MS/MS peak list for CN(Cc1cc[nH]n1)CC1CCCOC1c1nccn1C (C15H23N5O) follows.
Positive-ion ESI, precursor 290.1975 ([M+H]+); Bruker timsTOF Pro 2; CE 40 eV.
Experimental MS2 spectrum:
79.055 0.02, 81.045 0.41, 83.061 0.04, 95.061 0.04, 97.066 0.08,
111.056 0.29, 124.087 0.25, 149.108 0.04, 151.087 0.06, 167.119 0.17,
179.118 1.00
CCS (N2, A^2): 165.7
